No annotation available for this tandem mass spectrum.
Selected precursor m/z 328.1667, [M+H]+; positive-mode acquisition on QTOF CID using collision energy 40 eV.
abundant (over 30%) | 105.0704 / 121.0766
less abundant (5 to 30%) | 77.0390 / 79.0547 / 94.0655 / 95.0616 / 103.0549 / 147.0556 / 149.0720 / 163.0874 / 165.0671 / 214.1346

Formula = C18H21N3O3
Smiles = Cn1cc(C2C(C(=O)O)CCC(=O)N2CCc2ccccc2)cn1
Name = 2-(1-methyl-1H-pyrazol-4-yl)-6-oxo-1-(2-phenylethyl)piperidine-3-carboxylic acid
